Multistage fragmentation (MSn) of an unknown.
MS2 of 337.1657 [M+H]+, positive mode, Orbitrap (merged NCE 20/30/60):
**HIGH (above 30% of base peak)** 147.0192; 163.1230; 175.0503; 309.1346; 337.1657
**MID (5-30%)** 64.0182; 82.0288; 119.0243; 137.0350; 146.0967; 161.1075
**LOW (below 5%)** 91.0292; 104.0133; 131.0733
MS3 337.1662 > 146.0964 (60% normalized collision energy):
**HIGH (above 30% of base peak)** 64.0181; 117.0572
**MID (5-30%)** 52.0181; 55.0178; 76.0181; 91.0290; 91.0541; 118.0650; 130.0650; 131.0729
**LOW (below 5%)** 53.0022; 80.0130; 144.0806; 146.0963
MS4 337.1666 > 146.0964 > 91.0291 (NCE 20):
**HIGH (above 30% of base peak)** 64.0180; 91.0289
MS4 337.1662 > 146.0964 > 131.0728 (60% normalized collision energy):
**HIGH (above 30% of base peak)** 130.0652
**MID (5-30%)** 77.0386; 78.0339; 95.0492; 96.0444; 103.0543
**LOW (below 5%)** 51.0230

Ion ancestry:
C19H21N4O2+ -(C9H9N3O2)-> C10H12N+ -(CH3)-> C9H9N+
1. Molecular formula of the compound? C19H20N4O2
2. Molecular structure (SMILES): C1CN(C(=O)c2cnc3onc(CC)c3c2)CCC1c1ccccn1
